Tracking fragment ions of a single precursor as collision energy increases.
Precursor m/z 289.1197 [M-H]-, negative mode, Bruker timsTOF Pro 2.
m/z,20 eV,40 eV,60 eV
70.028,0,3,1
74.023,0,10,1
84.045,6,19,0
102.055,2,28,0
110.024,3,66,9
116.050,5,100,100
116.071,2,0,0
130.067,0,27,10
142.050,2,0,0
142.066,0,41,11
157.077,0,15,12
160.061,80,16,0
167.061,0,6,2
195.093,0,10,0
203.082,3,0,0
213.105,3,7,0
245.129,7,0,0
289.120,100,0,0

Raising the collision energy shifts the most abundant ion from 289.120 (C15H17N2O4-) to 116.050 (C8H6N-).
FRAGMENTS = 195.093 C13H11N2-; 160.061 C6H10NO4-; 157.077 C10H9N2-; 142.066 C10H8N-; 130.067 C9H8N-; 116.050 C8H6N-; 110.024 C5H4NO2-; 102.055 C4H8NO2-
FORMULA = C15H18N2O4
SMILES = COC(C)C(=O)NC(Cc1c[nH]c2ccccc12)C(=O)O
